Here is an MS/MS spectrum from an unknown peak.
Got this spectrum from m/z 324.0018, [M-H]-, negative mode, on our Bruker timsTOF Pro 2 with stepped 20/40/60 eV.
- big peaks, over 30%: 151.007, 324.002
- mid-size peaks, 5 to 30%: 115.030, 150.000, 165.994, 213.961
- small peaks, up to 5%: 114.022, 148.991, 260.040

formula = C13H9ClFN3O2S
groups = aniline nitrogen, sulfonamide, benzene ring, pyridine, aryl fluoride, aryl chloride
smiles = O=S(=O)(Nc1cccc(F)c1)c1c[nH]c2ncc(Cl)cc12
